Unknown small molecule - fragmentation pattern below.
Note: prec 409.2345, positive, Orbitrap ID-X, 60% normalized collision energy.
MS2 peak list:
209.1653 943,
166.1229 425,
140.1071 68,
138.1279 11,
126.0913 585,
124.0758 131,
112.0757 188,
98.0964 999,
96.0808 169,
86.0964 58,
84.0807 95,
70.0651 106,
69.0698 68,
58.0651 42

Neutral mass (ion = [M+H]+): 409.2345 - 1.0073 = 408.2272 Da.
Formula: C22H28N6O2, -0.4 ppm, RDBE 12 (one of 38 candidates at 5 ppm).
Explaining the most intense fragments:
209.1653 C12H21N2O+, loss of C10H8N4O
166.1229 C10H16NO+, loss of C12H13N5O
126.0913 C7H12NO+, loss of C15H17N5O
124.0758 C7H10NO+, loss of C15H19N5O
112.0757 C6H10NO+, loss of C16H19N5O
98.0964 C6H12N+, loss of C16H17N5O2
96.0808 C6H10N+, loss of C16H19N5O2
Substructure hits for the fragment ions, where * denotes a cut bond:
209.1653 *CN1CCC(C(=O)N2CCCCC2)CC1
112.0757 *C(=O)N1CCCCC1
98.0964 *CN1CCC(*)CC1
96.0808 *CN1CCC(*)CC1
Spectrum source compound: Cn1c(=O)c2ccccc2n2c(CN3CCC(C(=O)N4CCCCC4)CC3)nnc12, C22H28N6O2.
